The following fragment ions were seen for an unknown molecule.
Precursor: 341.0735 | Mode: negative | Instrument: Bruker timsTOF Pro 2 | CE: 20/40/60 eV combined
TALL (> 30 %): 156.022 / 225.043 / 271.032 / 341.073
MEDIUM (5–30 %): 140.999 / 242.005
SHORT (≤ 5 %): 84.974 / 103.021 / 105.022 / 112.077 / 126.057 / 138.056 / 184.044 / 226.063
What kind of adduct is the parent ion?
[M-H]-
Calculated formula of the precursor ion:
C15H18ClN2O3S-
Interpreted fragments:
271.032 C11H12ClN2O2S-; 242.005 C10H9ClNO2S-; 225.043 C10H10ClN2O2-; 156.022 C7H7ClNO-; 112.077 C6H10NO-
m/z 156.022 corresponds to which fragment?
C7H7ClNO-
Assigned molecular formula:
C15H19ClN2O3S
RDB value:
7
Which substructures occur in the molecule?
amide; methoxy; thioether; benzene ring; aryl chloride
Top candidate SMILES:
CCCC(=O)N1CSCC1C(=O)Nc1cc(OC)ccc1Cl
